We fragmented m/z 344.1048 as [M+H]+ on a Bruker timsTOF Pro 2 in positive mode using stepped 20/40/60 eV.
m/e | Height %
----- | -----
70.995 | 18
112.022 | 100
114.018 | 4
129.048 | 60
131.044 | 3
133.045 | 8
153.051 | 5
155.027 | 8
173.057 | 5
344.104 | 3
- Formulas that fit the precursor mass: C11H19ClF5NO3 (+0.5 ppm), C11H22ClN3O5S (+1.9 ppm), C15H16F3N3OS (+2.6 ppm), C17H17N3O3S (-4.5 ppm), C15H14ClN7O (+7.8 ppm); 81 CHNOPSFCl formulas within 10 ppm
- Proposed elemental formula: C15H16F3N3OS
- Fragmentation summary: 173.057 C9H8F3+, 155.027 C6H7N2OS+, 153.051 C9H7F2+, 133.045 C9H6F+, 129.048 C5H9N2S+, 112.022 C5H6NS+
- Proposed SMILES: c1cccc(C(F)(F)F)c1C(C)NC(=O)NCc1csc(C)n1
